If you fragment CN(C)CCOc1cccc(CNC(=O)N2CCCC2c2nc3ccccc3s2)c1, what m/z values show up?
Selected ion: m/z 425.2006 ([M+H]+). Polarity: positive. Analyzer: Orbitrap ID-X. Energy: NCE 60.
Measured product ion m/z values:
70.0651; 0.91 = C4H8N+
71.0729; 0.04 = C4H9N+
72.0808; 0.16 = C4H10N+
136.0216; 1.00 = C7H6NS+
173.0297; 0.04 = C10H7NS+
175.0453; 0.07 = C10H9NS+
186.0374; 0.06 = C11H8NS+
188.0530; 0.16 = C11H10NS+
231.0590; 0.07 = C12H11N2OS+
